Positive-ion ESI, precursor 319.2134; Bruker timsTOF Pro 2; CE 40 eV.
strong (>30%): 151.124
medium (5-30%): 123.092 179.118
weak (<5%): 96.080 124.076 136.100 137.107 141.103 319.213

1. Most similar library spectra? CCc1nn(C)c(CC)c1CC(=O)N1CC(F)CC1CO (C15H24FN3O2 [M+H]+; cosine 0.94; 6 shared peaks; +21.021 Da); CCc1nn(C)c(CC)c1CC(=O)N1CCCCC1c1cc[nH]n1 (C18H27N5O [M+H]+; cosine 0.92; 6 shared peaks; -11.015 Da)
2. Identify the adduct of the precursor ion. [M+H]+
3. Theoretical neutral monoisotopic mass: 318.2056
4. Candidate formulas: C17H26N4O2 (+1.7 ppm), C17H34OS2 (+3.2 ppm), C15H25F3N4 (+9.4 ppm); 13 CHNOPSFCl formulas within 10 ppm
5. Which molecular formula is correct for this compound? C17H26N4O2
6. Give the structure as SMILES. CCc1nn(C)c(CC)c1CC(=O)N1CCCC2C(=O)NCC21
